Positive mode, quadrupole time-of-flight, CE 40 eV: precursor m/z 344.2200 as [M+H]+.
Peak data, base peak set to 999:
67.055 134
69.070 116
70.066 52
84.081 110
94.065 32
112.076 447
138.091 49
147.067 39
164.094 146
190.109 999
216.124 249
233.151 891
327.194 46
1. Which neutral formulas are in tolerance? C19H28F3NO (+1.2 ppm), C17H25N7O (+1.9 ppm), C19H31F2NS (-5.3 ppm); 24 CHNOPSFCl formulas within 10 ppm
2. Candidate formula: C17H25N7O
3. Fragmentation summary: 233.151 C11H17N6+, 190.109 C9H12N5+, 112.076 C6H10NO+
4. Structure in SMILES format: Cc1nc(N2CCN(C(=O)C3CCC(N)C3)CC2)c2cnn(C)c2n1
